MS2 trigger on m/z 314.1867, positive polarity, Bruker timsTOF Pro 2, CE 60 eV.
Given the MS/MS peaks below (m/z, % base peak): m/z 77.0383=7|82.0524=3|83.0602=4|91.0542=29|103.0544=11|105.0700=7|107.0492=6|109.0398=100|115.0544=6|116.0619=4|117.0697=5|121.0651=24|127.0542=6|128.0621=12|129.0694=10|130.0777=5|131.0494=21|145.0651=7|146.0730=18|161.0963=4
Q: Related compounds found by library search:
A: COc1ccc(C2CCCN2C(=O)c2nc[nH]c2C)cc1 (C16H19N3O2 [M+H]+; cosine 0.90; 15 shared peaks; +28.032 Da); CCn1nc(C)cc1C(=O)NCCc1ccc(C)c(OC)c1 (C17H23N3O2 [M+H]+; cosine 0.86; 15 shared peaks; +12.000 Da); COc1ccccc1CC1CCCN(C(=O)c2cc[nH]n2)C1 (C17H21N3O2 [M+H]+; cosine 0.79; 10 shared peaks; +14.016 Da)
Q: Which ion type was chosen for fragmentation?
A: [M+H]+
Q: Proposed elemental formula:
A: C18H23N3O2
Q: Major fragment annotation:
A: 146.0730 C8H8N3+, 131.0494 C9H7O+, 129.0694 C10H9+, 128.0621 C10H8+, 121.0651 C8H9O+, 109.0398 C5H5N2O+, 103.0544 C8H7+, 91.0542 C7H7+
Q: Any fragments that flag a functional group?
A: 91.0542 = benzyl/tropylium; 77.0383 = phenyl
Q: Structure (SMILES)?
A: CCn1nc(C)cc1C(=O)N1CCCC1c1ccc(OC)cc1
